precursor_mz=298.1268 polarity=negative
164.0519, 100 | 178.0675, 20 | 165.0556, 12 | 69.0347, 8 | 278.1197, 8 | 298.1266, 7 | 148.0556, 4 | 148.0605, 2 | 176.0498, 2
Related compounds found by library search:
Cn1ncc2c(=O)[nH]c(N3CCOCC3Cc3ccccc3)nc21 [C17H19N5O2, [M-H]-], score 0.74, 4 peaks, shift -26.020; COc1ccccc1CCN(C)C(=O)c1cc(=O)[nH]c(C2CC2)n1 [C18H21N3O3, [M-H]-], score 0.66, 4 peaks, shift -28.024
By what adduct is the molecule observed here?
[M-H]-
State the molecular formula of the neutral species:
C15H19F2NO3
Elucidated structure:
O=C(CCc1cc(F)ccc1F)NCC1(O)CCOCC1
Instrument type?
Bruker timsTOF Pro 2
Energy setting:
20 eV
CCS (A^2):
168.1
